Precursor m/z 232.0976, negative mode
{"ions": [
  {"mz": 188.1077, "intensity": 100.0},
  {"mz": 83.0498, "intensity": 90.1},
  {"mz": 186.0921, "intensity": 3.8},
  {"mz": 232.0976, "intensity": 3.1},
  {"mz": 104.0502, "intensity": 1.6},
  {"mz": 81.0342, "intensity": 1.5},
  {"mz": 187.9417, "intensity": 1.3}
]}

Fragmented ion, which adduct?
[M-H]-
What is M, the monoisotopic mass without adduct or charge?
233.1052
What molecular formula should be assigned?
C13H15NO3
Which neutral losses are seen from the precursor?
CO2 (carbon dioxide) to 188.1077, CH2O2 (formic acid (or H2O + CO)) to 186.0921
Best-matching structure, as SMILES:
O=C(O)C(c1ccccc1)N1CCCCC1=O
Instrument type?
Orbitrap ID-X
Which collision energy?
15% (normalized)
